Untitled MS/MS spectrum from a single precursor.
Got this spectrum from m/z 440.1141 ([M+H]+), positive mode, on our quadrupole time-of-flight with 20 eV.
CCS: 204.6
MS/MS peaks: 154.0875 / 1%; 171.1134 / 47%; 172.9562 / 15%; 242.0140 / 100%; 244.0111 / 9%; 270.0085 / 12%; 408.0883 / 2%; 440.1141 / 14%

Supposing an [M+H]+ ion, M works out to 440.1141 - 1.0073 = 439.1068 Da.
Filtering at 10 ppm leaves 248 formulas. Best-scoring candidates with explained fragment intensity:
C14H20F2N5O7P 0.0 ppm, 100%
C15H20ClF2N5O6 -0.4 ppm, 100%
C20H23Cl2N3O4 +0.6 ppm, 100%
Rather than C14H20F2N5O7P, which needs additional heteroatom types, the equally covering C20H23Cl2N3O4 is selected (+0.6 ppm, RDBE 10).
Product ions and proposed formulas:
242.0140 C11H10Cl2NO+, loss of C9H14N2O3
172.9562 C7H3Cl2O+, loss of C13H21N3O3
171.1134 C8H15N2O2+, loss of C12H9Cl2NO2
Explained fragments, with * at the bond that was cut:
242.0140 *C1CCCN1C(=O)c1cc(Cl)cc(Cl)c1
172.9562 *C(=O)c1cc(Cl)cc(Cl)c1
The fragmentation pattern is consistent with COCC1(c2noc(C3CCCN3C(=O)c3cc(Cl)cc(Cl)c3)n2)CCOCC1, formula C20H23Cl2N3O4.
A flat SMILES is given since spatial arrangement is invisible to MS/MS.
